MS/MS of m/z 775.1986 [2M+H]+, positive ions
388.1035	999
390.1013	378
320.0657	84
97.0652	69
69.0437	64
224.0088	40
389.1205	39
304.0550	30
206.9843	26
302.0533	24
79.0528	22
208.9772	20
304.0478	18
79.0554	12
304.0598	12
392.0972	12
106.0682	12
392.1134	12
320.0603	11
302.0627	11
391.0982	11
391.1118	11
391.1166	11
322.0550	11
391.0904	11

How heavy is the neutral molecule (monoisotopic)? 387.0961
Give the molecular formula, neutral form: C17H17ClF3N3O2
Which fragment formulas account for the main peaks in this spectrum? 388.1035 C17H18ClF3N3O2+; 320.0657 C14H14ClF3NO2+; 97.0652 C6H9O+; 69.0437 C3H5N2+
List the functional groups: amide, alcohol, benzene ring, imidazole, trifluoromethyl, aryl chloride
Suggested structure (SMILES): O=C(NC1CC(Cn2ccnc2)CC1O)c1cc(Cl)cc(C(F)(F)F)c1
Common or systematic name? rac-3-chloro-N-[(1R,2R)-2-hydroxy-4-[(1H-imidazol-1-yl)methyl]cyclopentyl]-5-(trifluoromethyl)benzamide
Instrument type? Bruker timsTOF Pro 2
Collision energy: 60 eV
CCS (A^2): 255.0
